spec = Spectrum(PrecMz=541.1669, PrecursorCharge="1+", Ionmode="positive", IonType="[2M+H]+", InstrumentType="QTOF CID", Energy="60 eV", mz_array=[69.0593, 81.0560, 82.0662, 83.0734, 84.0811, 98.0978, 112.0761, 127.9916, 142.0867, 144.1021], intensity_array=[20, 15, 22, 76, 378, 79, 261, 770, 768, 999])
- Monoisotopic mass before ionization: 270.0787
- Top-ranked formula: C10H14N4O3S
- Major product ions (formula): 144.1021 C7H14NO2+; 127.9916 C3H2N3OS+; 84.0811 C5H10N+
- Which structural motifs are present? ester; methoxy; urea; pyrrolidine
- SMILES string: COC(=O)C1(C)CCN(C(=O)Nc2nncs2)C1
